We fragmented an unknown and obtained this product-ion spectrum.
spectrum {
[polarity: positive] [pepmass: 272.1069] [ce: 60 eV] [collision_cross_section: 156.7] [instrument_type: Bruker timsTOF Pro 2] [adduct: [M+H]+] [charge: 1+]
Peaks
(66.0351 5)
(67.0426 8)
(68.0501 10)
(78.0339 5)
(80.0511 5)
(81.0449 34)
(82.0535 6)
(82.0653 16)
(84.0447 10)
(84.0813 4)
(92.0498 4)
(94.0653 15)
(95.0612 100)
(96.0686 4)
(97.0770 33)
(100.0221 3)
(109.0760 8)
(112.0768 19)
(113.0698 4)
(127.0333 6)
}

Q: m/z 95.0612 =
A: C5H7N2+
Q: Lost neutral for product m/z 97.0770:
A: C6H9NO3S
Q: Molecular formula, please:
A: C11H17N3O3S
Q: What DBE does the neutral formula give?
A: 5
Q: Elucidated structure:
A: Cc1cnn(C)c1S(=O)(=O)N1CCOCC12CC2
